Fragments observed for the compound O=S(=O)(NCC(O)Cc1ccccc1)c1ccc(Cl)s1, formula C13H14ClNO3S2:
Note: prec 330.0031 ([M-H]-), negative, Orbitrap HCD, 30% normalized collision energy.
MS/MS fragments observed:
{"peaks": [[64.9697,11,"HO2S-"],[80.9799,14,"C4HS-"],[91.0548,4,"C7H7-"],[94.9830,22],[116.9567,15,"C4H2ClS-"],[119.9756,5,"C2H2NO3S-"],[144.9516,5],[159.9526,5,"C4H2NO2S2-"],[180.9185,28,"C4H2ClO2S2-"],[195.9294,34,"C4H3ClNO2S2-"],[201.9634,5,"C6H4NO3S2-"],[237.9401,100,"C6H5ClNO3S2-"],[276.0155,18,"C13H10NO2S2-"],[294.0265,10,"C13H12NO3S2-"],[311.9924,32,"C13H11ClNO2S2-"],[330.0031,19,"C13H13ClNO3S2-"]]}
